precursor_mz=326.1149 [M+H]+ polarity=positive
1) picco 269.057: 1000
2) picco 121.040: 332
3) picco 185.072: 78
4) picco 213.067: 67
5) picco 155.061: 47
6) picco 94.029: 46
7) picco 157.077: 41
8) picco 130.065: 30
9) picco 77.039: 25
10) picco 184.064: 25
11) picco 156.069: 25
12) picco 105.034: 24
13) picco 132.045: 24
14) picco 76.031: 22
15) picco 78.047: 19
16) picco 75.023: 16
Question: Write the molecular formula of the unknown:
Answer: C17H15N3O4
Question: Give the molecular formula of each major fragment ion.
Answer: 269.057 C14H9N2O4+, 213.067 C12H9N2O2+, 121.040 C6H5N2O+
Question: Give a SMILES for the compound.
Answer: O=C(NC1CC1)c1cccc(OCc2nc(-c3ccoc3)no2)c1
Question: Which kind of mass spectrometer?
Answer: Bruker timsTOF Pro 2
Question: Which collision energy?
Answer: stepped 20/40/60 eV
Question: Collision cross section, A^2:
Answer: 173.7
